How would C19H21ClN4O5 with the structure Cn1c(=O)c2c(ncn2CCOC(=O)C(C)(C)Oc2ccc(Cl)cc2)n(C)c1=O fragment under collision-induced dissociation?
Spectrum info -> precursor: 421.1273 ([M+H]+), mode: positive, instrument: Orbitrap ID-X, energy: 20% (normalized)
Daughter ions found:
LOW ABUNDANCE [<5%]: 421.127
LESS ABUNDANT [5-30%]: 69.034 73.028 113.060 207.088 225.099 293.125 294.133
ABUNDANT [>30%]: 114.068 169.042 241.063
